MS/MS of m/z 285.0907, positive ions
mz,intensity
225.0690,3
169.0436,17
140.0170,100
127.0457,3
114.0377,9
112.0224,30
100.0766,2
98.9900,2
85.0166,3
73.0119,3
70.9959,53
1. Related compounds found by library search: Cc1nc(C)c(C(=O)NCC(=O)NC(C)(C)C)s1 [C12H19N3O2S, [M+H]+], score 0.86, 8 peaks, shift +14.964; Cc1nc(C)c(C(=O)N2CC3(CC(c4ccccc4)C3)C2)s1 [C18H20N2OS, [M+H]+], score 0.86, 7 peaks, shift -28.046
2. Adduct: [M+H]+
3. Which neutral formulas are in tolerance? C12H22ClFS2 (-0.4 ppm), C12H16N2O4S (+1.2 ppm), C15H15F3S (-4.3 ppm), C13H17O5P (+7.3 ppm), C12H16F4OS (-8.4 ppm); 44 CHNOPSFCl formulas within 10 ppm
4. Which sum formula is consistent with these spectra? C12H16N2O4S
5. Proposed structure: COC1(C(=O)O)CCN(C(=O)c2sc(C)nc2C)C1
6. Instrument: Bruker timsTOF Pro 2
7. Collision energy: 60 eV
8. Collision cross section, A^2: 165.4
